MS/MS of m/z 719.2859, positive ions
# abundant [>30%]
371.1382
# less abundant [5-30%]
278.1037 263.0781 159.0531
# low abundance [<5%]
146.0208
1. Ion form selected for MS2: [2M+Na]+
2. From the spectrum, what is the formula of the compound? C21H20N2O3
3. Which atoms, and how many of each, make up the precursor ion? C42H40N4NaO6+
4. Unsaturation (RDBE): 13
5. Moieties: amide, methoxy, benzene ring, pyridine
6. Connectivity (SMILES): COc1ccc(CNC(=O)c2ccccc2COc2ccccc2)cn1
7. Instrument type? Bruker timsTOF Pro 2
8. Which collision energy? 60 eV
9. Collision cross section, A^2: 260.2
